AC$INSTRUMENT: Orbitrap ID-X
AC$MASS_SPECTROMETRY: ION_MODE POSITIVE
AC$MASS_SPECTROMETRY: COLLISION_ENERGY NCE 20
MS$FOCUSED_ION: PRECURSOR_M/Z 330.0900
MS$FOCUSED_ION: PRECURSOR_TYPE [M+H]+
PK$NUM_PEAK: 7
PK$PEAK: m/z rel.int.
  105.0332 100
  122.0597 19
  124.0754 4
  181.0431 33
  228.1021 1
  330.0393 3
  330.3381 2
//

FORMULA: C16H15N3O3S
DIAGNOSTIC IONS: 105.0332 = benzoyl
SMILES: COc1cccc(NC(=O)NC(=S)NC(=O)c2ccccc2)c1
